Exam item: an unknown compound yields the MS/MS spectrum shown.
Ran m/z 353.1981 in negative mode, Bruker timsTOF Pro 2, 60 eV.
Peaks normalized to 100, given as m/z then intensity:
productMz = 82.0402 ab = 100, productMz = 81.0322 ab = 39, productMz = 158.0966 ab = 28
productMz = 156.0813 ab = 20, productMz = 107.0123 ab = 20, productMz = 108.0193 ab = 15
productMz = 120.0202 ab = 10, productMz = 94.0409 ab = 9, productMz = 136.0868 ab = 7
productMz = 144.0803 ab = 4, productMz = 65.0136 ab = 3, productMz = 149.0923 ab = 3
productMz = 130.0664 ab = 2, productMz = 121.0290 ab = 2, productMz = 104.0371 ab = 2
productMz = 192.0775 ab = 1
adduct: [M-H]-
formula: C20H26N4O2
smiles: Cc1cc(C)c2c(c1)CCN(C(=O)Nc1ccnn1CC1CCOC1)C2
name: 6,8-dimethyl-N-{1-[(oxolan-3-yl)methyl]-1H-pyrazol-5-yl}-1,2,3,4-tetrahydroisoquinoline-2-carboxamide
